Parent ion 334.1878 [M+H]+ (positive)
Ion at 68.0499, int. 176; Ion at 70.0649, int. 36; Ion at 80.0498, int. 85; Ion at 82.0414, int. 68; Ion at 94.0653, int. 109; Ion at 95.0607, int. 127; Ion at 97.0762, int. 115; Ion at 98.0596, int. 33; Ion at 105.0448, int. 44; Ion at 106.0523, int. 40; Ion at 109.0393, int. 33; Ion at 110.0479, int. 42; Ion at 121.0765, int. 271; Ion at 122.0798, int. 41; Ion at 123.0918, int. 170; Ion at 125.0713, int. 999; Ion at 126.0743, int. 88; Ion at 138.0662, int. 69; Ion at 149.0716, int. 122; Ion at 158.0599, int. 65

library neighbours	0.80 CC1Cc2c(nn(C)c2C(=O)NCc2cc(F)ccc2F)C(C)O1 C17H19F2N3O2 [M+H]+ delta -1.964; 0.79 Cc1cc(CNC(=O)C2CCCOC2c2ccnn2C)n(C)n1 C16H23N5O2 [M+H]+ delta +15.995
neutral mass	333.1801
candidate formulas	C16H23N5O3 (+1.3 ppm), C14H28N3O4P (-3.7 ppm), C11H24ClN9O (+3.9 ppm), C14H20FN9 (-6.1 ppm), C13H27N5O3S (-8.8 ppm); 22 CHNOPSFCl formulas within 10 ppm
formula	C16H23N5O3
fragments	149.0716 C8H9N2O+, 125.0713 C6H9N2O+, 123.0918 C7H11N2+, 121.0765 C7H9N2+, 95.0607 C5H7N2+
smiles	COc1nn(C)cc1CNC(=O)c1c2c(nn1C)C(C)OC(C)C2
instrument	Bruker timsTOF Pro 2
collision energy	60 eV
ccs	182.9
